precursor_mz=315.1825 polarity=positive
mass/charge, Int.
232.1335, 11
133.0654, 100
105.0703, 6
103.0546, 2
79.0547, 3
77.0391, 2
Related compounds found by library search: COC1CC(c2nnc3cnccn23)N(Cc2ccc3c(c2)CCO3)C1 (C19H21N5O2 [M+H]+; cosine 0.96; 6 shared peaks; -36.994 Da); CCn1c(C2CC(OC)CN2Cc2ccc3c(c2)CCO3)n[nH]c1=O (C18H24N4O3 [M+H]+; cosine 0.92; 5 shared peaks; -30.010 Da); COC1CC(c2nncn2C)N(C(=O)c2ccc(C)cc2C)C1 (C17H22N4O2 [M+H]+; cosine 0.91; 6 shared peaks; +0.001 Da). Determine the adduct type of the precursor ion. [M+H]+. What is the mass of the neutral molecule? 314.1743. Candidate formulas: C17H22N4O2 (+3.0 ppm), C14H26ClF3N2 (+5.0 ppm), C12H23ClN8 (+5.7 ppm); 28 CHNOPSFCl formulas within 10 ppm. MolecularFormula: C17H22N4O2. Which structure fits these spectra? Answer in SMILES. COC1CC(c2nncn2C)N(Cc2ccc3c(c2)CCO3)C1. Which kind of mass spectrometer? Bruker timsTOF Pro 2. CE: 20/40/60 eV combined. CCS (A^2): 173.2.
